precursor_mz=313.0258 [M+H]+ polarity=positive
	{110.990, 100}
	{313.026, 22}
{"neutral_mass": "312.0180", "candidate_formulas": "C14H11F2O2PS (-0.1 ppm), C13H7F3N2O2S (+1.6 ppm), C13H10FO6P (-4.4 ppm); 91 CHNOPSFCl formulas within 10 ppm", "formula": "C13H7F3N2O2S", "smiles": "c1sccc1-c1nc(-c2cc(OC(F)F)ccc2F)no1", "instrument": "Bruker timsTOF Pro 2", "collision_energy": "20 eV", "ccs": "163.1"}
